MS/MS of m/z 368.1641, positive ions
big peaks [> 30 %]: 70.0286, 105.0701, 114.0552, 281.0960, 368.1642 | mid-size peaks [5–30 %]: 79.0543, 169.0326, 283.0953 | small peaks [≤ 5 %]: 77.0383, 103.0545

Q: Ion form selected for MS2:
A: [M+H]+
Q: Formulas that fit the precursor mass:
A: C17H25N3O4S (+0.7 ppm), C14H29N3O4S2 (-8.5 ppm), C14H26F5NO2S (-9.9 ppm); 71 CHNOPSFCl formulas within 10 ppm
Q: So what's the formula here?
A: C17H25N3O4S
Q: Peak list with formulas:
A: 281.0960 C13H17N2O3S+; 169.0326 C8H9O2S+; 114.0552 C5H8NO2+; 105.0701 C8H9+; 70.0286 C3H4NO+
Q: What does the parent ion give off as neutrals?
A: C4H9NO (morpholine) to 281.0960
Q: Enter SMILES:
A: Cc1ccc(S(=O)(=O)N2CCN(C(=O)N3CCOCC3)CC2)c(C)c1
Q: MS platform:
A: Bruker timsTOF Pro 2
Q: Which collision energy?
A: 20/40/60 eV combined
Q: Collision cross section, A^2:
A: 183.5
